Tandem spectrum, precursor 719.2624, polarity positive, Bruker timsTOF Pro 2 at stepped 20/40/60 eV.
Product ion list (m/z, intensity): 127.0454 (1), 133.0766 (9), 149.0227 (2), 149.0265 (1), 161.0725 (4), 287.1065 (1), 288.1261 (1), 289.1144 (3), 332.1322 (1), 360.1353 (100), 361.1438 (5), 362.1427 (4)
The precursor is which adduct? [2M+H]+. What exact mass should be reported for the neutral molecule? 359.1281. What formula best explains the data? C18H18FN3O4. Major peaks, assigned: 360.1353 C18H19FN3O4+; 133.0766 C8H9N2+. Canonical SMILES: CC(Oc1ccc(NC(=O)C2CCc3ncncc3C2)cc1F)C(=O)O.
